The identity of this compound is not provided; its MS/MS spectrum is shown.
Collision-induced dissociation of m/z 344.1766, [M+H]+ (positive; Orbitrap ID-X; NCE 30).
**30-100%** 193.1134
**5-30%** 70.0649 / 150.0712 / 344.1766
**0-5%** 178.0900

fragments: 193.1134 C11H14FN2+; 150.0712 C9H9FN+; 70.0649 C4H8N+
formula: C19H22FN3O2
smiles: Cc1ccc(O)c(NC(=O)CN2CCN(c3ccc(F)cc3)CC2)c1
